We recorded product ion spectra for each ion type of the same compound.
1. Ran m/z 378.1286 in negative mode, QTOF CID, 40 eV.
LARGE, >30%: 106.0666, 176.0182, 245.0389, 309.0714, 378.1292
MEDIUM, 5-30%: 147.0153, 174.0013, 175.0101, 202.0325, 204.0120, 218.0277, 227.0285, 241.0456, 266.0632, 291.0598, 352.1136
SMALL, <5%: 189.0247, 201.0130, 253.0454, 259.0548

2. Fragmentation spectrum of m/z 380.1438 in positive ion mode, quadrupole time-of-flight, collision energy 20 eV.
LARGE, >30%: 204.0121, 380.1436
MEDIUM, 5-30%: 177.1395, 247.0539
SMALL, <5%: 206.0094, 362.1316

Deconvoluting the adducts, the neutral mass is 379.1359 from 378.1286 as [M-H]-; 379.1365 from 380.1438 as [M+H]+.
Q: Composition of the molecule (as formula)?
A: C21H21N3O2S
Q: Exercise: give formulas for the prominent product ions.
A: from the [M-H]- precursor, 245.0389 C12H9N2O2S-; 176.0182 C9H6NOS-; 175.0101 C9H5NOS-; 147.0153 C8H5NS-; 106.0666 C7H8N-
Q: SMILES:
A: Cc1cccc(N2CCN(C(=O)c3ccc(-c4cccs4)[nH]c3=O)CC2)c1
